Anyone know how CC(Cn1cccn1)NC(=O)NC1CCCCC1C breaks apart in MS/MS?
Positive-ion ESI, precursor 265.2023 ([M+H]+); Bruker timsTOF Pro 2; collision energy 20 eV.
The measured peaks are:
97.1018 3 C7H13+
101.0720 4 C4H9N2O+
109.0770 4 C6H9N2+
114.1284 8 C7H16N+
126.1032 100 C6H12N3+
152.0824 53 C7H10N3O+
197.1655 27 C11H21N2O+
265.2026 2 C14H25N4O+
